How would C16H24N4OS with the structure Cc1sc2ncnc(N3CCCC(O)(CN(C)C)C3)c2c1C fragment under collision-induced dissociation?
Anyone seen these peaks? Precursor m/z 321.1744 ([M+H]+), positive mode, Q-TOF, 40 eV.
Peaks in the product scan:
96.081 = 71, 163.033 = 155, 179.053 = 64, 180.060 = 108, 192.060 = 102, 216.062 = 47, 218.075 = 73, 230.076 = 67, 243.083 = 36, 246.106 = 45, 258.106 = 1000, 276.118 = 348
